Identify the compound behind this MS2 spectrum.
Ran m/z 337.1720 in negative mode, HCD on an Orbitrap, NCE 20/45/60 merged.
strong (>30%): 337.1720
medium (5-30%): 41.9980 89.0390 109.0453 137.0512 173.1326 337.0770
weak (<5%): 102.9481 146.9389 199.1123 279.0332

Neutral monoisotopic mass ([M-H]-): 337.1720 + 1.0073 = 338.1793 Da
Within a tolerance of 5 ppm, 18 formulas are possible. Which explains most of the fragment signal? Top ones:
C21H23FN2O -0.5 ppm, 86%
C11H21F3N8O +0.7 ppm, 81%
C18H24F2N2O2 -3.9 ppm, 86%
Coverage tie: C21H23FN2O and C18H24F2N2O2. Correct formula C21H23FN2O, mass error -0.5 ppm, RDBE 11.
Breaking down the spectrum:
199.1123 C14H15O-, loss of C7H7FN2
173.1326 C13H17-, loss of C8H5FN2O
137.0512 C7H6FN2-, loss of C14H16O
89.0390 C7H5-, loss of C14H17FN2O
41.9980 CNO-, loss of C20H22FN; cyanate
Fragments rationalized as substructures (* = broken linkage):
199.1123 *C(=O)C1CC1c1ccc(C(C)(C)C)cc1
173.1326 *C1CC1c1ccc(C(C)(C)C)cc1
137.0512 *NN=Cc1cccc(F)c1
The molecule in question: 2-(4-tert-Butylphenyl)-N'-[(E)-(3-fluorophenyl)methylidene]cyclopropanecarbohydrazide (C21H23FN2O), SMILES CC(C)(C)c1ccc(C2CC2C(=O)NN=Cc2cccc(F)c2)cc1.
